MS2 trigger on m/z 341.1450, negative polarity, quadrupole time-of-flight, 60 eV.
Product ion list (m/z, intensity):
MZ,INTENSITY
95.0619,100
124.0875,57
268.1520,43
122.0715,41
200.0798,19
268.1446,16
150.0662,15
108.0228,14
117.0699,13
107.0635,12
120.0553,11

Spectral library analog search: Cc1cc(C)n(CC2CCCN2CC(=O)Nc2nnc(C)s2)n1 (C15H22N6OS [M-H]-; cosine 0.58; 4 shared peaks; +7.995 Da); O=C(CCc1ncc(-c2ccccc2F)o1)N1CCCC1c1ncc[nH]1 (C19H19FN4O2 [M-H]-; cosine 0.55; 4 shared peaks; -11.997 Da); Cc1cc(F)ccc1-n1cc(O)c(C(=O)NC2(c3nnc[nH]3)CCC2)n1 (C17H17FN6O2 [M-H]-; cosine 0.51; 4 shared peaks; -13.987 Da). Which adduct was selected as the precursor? [M-H]-. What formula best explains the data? C18H22N4OS. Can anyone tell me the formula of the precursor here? C18H21N4OS-. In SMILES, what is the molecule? n1c(C)nsc1NC1CCCN(C(=O)C2(c3ccccc3)CC2)C1. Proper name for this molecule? N-(3-methyl-1,2,4-thiadiazol-5-yl)-1-(1-phenylcyclopropanecarbonyl)piperidin-3-amine.
